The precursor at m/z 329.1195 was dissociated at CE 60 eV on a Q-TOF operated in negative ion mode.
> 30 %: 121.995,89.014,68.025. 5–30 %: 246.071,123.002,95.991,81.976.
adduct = [M-H]-
neutral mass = 330.1263
precursor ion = C15H17N6OS-
fragments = 246.071 C12H12N3OS-; 123.002 C5H3N2S-; 121.995 C5H2N2S-; 89.014 C5HN2-; 68.025 C2H2N3-
formula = C15H18N6OS
rdbe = 10
groups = amide, tertiary amine, nitrile, piperidine, thiophene
smiles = N#Cc1ccsc1NC(=O)CN1CCCCC1Cn1cncn1
